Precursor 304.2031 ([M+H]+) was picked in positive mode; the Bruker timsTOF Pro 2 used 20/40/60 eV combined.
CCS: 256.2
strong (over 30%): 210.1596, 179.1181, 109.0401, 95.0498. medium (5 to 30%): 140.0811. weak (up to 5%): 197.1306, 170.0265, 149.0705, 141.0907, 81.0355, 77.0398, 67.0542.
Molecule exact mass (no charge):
303.1947
Deduce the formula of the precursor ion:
C17H26N3O2+
Interpreted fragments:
210.1596 C11H20N3O+, 179.1181 C10H15N2O+, 140.0811 C6H10N3O+, 109.0401 C5H5N2O+, 95.0498 C6H7O+, 77.0398 C6H5+
Which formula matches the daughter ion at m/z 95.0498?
C6H7O+
How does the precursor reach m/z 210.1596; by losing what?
C6H6O
Predicted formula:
C17H25N3O2
DBE:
7
What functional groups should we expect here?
amide; furan; pyrazole
Resolved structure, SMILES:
CCC(CC)n1nc(C(=O)N(C)Cc2ccoc2C)cc1C
